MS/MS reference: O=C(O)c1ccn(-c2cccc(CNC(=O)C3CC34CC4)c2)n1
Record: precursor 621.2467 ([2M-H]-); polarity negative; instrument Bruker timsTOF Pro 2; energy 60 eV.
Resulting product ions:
       mz      Int.     label
  156.070         7  C10H8N2-
  170.074         4
  198.065        21 C11H8N3O-
  226.100        13 C13H12N3O-
  238.101         4 C14H12N3O-
  266.130       100 C16H16N3O-
